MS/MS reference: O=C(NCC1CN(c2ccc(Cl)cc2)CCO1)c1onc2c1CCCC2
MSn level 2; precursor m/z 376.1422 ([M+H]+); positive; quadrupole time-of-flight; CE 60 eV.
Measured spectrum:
130.066 (100) C9H8N+
140.027 (88) C7H7ClN+
150.055 (75) C8H8NO2+
118.066 (72) C8H8N+
131.073 (62) C9H9N+
119.073 (53) C8H9N+
164.026 (46) C9H7ClN+
80.013 (42) C4H2NO+
174.092 (37) C11H12NO+
144.081 (29) C10H10N+
154.042 (29) C8H9ClN+
